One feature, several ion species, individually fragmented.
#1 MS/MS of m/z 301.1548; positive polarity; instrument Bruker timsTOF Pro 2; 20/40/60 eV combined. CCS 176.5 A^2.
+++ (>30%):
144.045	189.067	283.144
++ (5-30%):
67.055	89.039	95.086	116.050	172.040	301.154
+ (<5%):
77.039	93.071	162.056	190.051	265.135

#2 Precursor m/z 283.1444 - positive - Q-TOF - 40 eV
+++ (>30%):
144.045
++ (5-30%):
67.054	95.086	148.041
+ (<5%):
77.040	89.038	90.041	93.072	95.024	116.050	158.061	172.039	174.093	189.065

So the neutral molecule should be 300.1475 from 301.1548 as [M+H]+; 300.1477 from 283.1444 as [M+H-H2O]+.
formula	C17H20N2O3
fragments	from the [M+H-H2O]+ precursor, 189.065 C10H9N2O2+, 144.045 C9H6NO+, 116.050 C8H6N+, 95.086 C7H11+, 67.054 C5H7+
smiles	O=C(NCC1(O)CCCCC1)c1cc(=O)c2ccccc2[nH]1
